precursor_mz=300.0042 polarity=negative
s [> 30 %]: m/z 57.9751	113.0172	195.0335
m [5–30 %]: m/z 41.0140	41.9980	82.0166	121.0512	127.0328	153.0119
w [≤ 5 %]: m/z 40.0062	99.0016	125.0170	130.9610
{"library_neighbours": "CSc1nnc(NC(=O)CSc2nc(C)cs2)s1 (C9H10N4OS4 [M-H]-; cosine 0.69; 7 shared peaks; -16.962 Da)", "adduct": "[M-H]-", "neutral_mass": "301.0126", "formula": "C9H11N5OS3", "precursor_ion": "C9H10N5OS3-", "fragments": "127.0328 C5H7N2S-; 113.0172 C4H5N2S-; 57.9751 CNS-", "diagnostic_ions": "41.9980 = cyanate", "smiles": "CSc1nnc(NC(=O)CSc2nccn2C)s1", "instrument": "Orbitrap ID-X", "collision_energy": "60% (normalized)"}
